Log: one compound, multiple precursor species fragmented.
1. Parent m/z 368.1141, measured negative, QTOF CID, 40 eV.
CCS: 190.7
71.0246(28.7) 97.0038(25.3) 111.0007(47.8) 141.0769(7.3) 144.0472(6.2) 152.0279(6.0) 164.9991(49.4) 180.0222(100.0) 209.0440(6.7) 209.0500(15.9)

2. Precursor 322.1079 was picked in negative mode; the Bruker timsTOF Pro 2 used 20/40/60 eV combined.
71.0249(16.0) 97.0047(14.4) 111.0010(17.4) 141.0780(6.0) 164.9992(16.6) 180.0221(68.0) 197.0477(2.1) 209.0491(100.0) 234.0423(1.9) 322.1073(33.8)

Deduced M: 323.1159 from 368.1141 as [M+HCOO]-, 323.1152 from 322.1079 as [M-H]-.
1. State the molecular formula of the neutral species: C14H18ClN5O2
2. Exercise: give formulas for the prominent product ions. from the [M+HCOO]- precursor, 209.0500 C10H10ClN2O-; 180.0222 C9H7ClNO-; 141.0769 C5H9N4O-; 111.0007 C6H4Cl-; 71.0246 C2H3N2O-
3. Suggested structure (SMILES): N(Cc1nc(N(C)C)no1)C(=O)NC(C)c1ccc(Cl)cc1
